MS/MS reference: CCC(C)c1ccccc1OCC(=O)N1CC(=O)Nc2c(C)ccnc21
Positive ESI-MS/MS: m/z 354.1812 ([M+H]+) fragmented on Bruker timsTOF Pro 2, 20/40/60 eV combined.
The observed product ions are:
strong (>30%): 148.088 [C8H10N3+] 204.077 [C10H10N3O2+]
medium (5-30%): 91.055 [C7H7+] 121.074 134.072 [C7H8N3+] 162.067 [C8H8N3O+] 176.083 [C9H10N3O+] 354.182 [C20H24N3O3+]
weak (<5%): 92.050 [C6H6N+] 107.061 [C6H7N2+] 136.088 [C7H10N3+] 147.080 [C10H11O+] 164.081 [C8H10N3O+]
Collision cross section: 187.1
